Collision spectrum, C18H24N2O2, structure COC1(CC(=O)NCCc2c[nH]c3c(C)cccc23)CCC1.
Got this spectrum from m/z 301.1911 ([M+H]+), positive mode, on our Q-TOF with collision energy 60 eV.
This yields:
91.0548 6
115.0548 8 C9H7+
116.0627 7
117.0576 5 C8H7N+
129.0706 3 C10H9+
130.0658 4 C9H8N+
131.0735 4 C9H9N+
131.0860 5
141.0708 2 C11H9+
142.0657 8 C10H8N+
143.0738 100 C10H9N+
156.0815 5 C11H10N+
157.0887 10 C11H11N+
158.0972 29 C11H12N+
